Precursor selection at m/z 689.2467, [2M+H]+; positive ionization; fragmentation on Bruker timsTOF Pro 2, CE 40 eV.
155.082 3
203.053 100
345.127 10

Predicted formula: C18H20N2O3S
Substructure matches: amide, lactam, methoxy, benzene ring, thiophene
Putative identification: N-{[4-(4-methoxyphenyl)thiophen-2-yl]methyl}-1-methyl-5-oxopyrrolidine-3-carboxamide
Top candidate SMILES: COc1ccc(-c2csc(CNC(=O)C3CC(=O)N(C)C3)c2)cc1
